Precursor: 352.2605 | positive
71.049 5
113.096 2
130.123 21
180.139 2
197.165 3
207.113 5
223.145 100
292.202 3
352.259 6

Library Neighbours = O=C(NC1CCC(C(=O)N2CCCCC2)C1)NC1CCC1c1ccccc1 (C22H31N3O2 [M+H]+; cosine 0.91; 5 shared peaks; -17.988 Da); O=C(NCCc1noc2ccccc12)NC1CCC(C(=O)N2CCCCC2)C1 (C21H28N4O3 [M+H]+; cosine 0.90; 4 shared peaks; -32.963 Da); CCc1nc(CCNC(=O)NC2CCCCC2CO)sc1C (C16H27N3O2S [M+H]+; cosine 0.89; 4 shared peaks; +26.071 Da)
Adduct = [M+H]+
Formula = C19H33N3O3
Smiles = CC(C)OC1(C)CC1NC(=O)NC1CCC(C(=O)N2CCCCC2)C1
Instrument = Bruker timsTOF Pro 2
Collision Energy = 20 eV
Ccs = 192.8
